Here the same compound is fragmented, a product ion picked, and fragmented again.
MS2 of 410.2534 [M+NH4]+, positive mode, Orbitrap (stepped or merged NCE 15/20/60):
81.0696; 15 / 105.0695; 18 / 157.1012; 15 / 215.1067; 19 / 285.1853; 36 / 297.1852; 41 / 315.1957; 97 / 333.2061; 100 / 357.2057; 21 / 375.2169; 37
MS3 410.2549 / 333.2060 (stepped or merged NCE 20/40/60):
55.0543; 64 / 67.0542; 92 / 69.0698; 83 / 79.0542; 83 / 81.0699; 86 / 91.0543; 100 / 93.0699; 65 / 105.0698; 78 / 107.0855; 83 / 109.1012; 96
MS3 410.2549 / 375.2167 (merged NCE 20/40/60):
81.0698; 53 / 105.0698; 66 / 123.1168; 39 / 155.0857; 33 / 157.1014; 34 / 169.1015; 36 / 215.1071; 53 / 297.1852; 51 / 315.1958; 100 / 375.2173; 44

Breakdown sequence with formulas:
C22H36NO6+, minus C2H7NO2 gives C20H29O4+
C22H36NO6+, minus H5NO gives C22H31O5+
{"formula": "C22H32O6", "class": "Prenol lipids / Diterpenoids", "np_class": "Terpenoids; Diterpenoids; Labdane diterpenoids", "smiles": "CC(=O)OCC(=CC(=O)O)CCC1C(C=O)=CC(O)C2C(C)(C)CCCC12C", "reported_from": "Acritopappus confertus"}
